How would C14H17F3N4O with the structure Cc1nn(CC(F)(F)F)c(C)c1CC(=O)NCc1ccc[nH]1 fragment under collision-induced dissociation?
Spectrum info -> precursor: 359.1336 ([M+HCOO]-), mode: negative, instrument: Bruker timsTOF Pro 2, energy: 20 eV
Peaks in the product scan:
mz,intensity,formula
313.128,30,C14H16F3N4O-
293.122,66,C14H15F2N4O-
234.086,100,C9H11F3N3O-
214.080,22,C9H10F2N3O-
CCS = 176.1
